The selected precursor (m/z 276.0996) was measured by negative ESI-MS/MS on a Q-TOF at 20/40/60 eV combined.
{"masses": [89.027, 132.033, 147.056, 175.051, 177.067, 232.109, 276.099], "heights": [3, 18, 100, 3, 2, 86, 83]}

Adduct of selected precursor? [M-H]-. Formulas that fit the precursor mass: C13H15N3O4 (+2.2 ppm), C8H15F4N3O3 (+6.9 ppm), C13H15F4NO (-7.6 ppm); 22 CHNOPSFCl formulas within 10 ppm. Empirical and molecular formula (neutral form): C13H15N3O4. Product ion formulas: 232.109 C12H14N3O2-, 175.051 C9H7N2O2-, 147.056 C8H7N2O-, 132.033 C7H4N2O-. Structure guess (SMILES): CCC(NC(=O)c1ccc2[nH]c(=O)n(C)c2c1)C(=O)O.
